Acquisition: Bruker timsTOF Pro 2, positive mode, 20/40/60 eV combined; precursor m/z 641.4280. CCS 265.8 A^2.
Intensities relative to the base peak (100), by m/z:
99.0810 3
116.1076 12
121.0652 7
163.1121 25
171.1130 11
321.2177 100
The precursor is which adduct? [2M+H]+. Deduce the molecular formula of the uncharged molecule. C18H28N2O3. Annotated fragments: 321.2177 C18H29N2O3+, 163.1121 C11H15O+, 116.1076 C6H14NO+. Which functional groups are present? urea, benzene ring. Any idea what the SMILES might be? CCCOc1ccc(CNC(=O)NC2CCCOCC2)c(C)c1. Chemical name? 3-[(2-methyl-4-propoxyphenyl)methyl]-1-(oxepan-4-yl)urea.
